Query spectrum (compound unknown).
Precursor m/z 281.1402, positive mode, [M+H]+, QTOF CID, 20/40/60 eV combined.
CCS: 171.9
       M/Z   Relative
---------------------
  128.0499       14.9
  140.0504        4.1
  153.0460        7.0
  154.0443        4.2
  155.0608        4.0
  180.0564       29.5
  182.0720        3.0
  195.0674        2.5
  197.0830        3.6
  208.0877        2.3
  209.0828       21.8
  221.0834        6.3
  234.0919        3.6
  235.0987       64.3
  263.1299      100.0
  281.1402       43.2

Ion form [M+H]+; neutral M computed as 281.1402 - 1.0073 = 280.1329.
Candidates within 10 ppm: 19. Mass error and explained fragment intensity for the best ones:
C16H16N4O +1.8 ppm, 98%
C8H17F5N4O +2.4 ppm, 85%
C8H20N6O3S +4.2 ppm, 98%
Tie-break: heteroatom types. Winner C16H16N4O (+1.8 ppm, RDBE 11); runner-up C8H20N6O3S needs more element kinds.
Peak-by-peak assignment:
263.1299 C16H15N4+, loss of water (H2O)
235.0987 C14H11N4+, loss of C2H6O
209.0828 C12H9N4+, loss of C4H8O
180.0564 C11H6N3+, loss of C5H11NO
153.0460 C10H5N2+, loss of C6H12N2O
Suggested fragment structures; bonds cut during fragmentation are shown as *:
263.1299 *C1CCCN(c2ncc(-c3ccc(C#N)cc3)cn2)C1
180.0564 *c1ncc(-c2ccc(C#N)cc2)cn1
153.0460 *c1ccc(-c2cnc(*)nc2)cc1
This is 4-[2-(3-hydroxypiperidin-1-yl)pyrimidin-5-yl]benzonitrile (C16H16N4O): N#Cc1ccc(-c2cnc(N3CCCC(O)C3)nc2)cc1
